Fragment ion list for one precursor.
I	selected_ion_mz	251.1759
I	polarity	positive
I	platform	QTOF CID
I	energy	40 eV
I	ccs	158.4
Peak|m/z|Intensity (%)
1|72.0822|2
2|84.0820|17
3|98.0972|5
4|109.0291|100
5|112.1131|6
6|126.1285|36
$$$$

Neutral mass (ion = [M+H]+): 251.1759 - 1.0073 = 250.1686 Da.
There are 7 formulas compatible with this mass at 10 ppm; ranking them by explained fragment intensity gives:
C14H22N2O2 +2.0 ppm, 100%
C9H23ClN6 +5.4 ppm, 100%
C11H23FN2O3 -2.6 ppm, 40%
Coverage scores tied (C14H22N2O2, C9H23ClN6); formula set to C14H22N2O2 (+2.0 ppm, RDBE 5).
Given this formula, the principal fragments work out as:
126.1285 C8H16N+, loss of C6H7NO2
112.1131 C7H14N+, loss of C7H9NO2
109.0291 C6H5O2+, loss of C8H18N2
98.0972 C6H12N+, loss of C8H11NO2
84.0820 C5H10N+, loss of C9H13NO2
Q: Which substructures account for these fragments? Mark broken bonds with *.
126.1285 *CC1CCCN1CCC
112.1131 *C1CCCN1CCC
109.0291 *C(=O)c1ccoc1C
It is 2-methyl-N-{[(2S)-1-propylpyrrolidin-2-yl]methyl}furan-3-carboxamide, C14H22N2O2; SMILES string CCCN1CCCC1CNC(=O)c1ccoc1C.
